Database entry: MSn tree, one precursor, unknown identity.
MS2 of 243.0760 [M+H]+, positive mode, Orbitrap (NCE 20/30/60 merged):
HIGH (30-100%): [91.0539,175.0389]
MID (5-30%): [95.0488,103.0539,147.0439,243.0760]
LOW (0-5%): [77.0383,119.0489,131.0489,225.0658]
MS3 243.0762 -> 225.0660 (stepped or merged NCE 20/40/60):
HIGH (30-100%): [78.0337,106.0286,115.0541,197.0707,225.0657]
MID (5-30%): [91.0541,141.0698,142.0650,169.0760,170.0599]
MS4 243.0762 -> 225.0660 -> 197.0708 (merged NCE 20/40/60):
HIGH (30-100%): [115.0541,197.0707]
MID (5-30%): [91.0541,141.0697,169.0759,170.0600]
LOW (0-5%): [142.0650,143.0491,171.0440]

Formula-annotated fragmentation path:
C13H11N2O3+ -(H2O)-> C13H9N2O2+ -(CO)-> C12H9N2O+
Formula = C13H10N2O3
Smiles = O=C(O)c1oc2ccccc2c1Cn1cccn1
Name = 3-(1H-pyrazol-1-ylmethyl)-1-benzofuran-2-carboxylic acid
